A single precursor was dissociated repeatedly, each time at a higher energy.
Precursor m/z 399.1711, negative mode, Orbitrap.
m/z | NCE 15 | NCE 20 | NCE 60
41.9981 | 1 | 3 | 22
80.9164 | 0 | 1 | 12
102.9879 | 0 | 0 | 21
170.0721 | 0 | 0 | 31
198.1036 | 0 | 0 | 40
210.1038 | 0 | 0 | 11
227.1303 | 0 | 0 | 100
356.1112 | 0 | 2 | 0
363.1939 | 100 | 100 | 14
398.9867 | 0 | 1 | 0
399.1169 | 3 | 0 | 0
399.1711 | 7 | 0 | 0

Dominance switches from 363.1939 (C20H23N6O-) to 227.1303 (C13H15N4-) across the collision energy range.
Adduct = [M+Cl]-
Formula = C20H24N6O
Smiles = CC(C)(C(=O)N1CCC(c2nc(-c3ccccc3)n[nH]2)CC1)c1cnc[nH]1
